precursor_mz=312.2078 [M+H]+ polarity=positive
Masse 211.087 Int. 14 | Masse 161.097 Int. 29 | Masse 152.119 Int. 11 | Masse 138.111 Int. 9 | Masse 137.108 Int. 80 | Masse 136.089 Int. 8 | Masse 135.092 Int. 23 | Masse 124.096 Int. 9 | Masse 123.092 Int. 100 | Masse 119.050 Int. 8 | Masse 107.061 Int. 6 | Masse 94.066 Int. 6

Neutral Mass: 311.1998
Formula: C19H25N3O
Rdbe: 9
Groups: secondary amine, benzene ring, pyridine
Smiles: CN(C)c1ccncc1CNC1CC(C)(C)Oc2ccccc21
Instrument: Bruker timsTOF Pro 2
Collision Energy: 40 eV
Ccs: 171.6
